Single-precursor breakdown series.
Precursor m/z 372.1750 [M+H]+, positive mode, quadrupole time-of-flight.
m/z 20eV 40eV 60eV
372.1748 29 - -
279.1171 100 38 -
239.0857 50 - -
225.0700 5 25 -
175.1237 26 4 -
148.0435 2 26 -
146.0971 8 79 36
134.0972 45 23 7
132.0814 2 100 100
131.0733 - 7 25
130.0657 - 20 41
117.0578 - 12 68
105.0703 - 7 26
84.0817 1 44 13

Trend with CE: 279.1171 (C14H19N2O2S+) dominant early, 132.0814 (C9H10N+) dominant late.
Based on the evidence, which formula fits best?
C20H25N3O2S
Can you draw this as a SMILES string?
O=S(=O)(N1CCc2ccccc2C1)N1CCCC(Nc2ccccc2)C1
